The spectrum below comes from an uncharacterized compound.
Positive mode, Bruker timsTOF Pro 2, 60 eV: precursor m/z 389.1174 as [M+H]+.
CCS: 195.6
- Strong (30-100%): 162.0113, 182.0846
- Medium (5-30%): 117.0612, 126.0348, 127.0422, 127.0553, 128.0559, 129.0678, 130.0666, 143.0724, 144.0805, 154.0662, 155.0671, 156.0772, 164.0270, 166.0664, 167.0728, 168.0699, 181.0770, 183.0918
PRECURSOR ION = C22H18ClN4O+
FRAGMENTS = 183.0918 C12H11N2+; 182.0846 C12H10N2+; 167.0728 C12H9N+; 166.0664 C12H8N+; 164.0270 C9H7ClN+; 162.0113 C9H5ClN+; 130.0666 C9H8N+; 127.0422 C9H5N+
FORMULA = C22H17ClN4O
SMILES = O=C(c1nc2ccccc2cc1Cl)N1CCc2c(cnn2-c2ccccc2)C1
